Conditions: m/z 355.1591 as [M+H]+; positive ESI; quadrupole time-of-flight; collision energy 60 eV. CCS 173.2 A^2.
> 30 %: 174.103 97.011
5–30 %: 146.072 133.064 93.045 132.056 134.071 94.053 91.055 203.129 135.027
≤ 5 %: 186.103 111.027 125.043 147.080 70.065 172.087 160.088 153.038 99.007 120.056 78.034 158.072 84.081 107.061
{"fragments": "174.103 C10H12N3+, 146.072 C8H8N3+, 133.064 C9H9O+, 132.056 C7H6N3+, 97.011 C5H5S+", "formula": "C19H22N4OS", "smiles": "c1ccc(CCCC(=O)N2CCCC(c3nnc4ccccn34)C2)s1"}
